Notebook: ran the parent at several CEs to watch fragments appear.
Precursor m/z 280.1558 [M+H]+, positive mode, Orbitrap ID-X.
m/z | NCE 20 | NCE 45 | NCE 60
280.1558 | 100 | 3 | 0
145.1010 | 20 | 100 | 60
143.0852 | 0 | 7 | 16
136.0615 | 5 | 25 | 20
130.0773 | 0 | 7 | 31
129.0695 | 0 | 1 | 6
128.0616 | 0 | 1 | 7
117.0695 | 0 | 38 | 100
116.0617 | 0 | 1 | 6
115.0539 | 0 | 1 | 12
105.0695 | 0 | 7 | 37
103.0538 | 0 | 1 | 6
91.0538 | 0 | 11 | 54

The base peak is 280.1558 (C16H18N5+) when the collision energy is low and 117.0695 (C9H9+) when it is high.
1. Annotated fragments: 145.1010 C11H13+, 143.0852 C11H11+, 136.0615 C5H6N5+, 130.0773 C10H10+, 117.0695 C9H9+, 115.0539 C9H7+, 105.0695 C8H9+, 91.0538 C7H7+
2. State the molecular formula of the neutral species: C16H17N5
3. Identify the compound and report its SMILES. c1ccc2c(c1)CCCC2CNc1ncnc2[nH]ncc12
